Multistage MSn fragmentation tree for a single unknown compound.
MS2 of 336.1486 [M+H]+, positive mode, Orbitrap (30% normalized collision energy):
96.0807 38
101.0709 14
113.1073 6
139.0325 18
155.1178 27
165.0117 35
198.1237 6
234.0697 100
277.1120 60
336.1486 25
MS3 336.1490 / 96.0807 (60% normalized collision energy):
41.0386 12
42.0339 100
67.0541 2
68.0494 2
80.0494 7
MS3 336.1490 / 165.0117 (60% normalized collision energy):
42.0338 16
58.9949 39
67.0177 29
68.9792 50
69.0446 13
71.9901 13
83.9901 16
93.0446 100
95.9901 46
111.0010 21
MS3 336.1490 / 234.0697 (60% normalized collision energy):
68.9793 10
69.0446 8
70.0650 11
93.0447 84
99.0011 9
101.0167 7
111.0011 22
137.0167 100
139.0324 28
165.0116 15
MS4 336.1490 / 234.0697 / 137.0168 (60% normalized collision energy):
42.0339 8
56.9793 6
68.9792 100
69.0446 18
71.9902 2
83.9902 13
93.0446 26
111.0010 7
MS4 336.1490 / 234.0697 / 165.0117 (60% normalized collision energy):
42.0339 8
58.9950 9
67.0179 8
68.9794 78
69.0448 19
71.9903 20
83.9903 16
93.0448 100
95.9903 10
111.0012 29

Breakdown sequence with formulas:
C15H22N5O2S+, minus C9H12N4O2S gives C6H10N+
C15H22N5O2S+, minus C8H17N3O gives C7H5N2OS+
C15H22N5O2S+, minus C4H10N2O gives C11H12N3OS+, minus C5H7NO gives C6H5N2S+
C15H22N5O2S+, minus C4H10N2O gives C11H12N3OS+, minus C4H7N gives C7H5N2OS+
Question: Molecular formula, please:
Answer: C15H21N5O2S
Question: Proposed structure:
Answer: CNC(=O)CN1CCC(NC(=O)c2sc3nccn3c2C)CC1
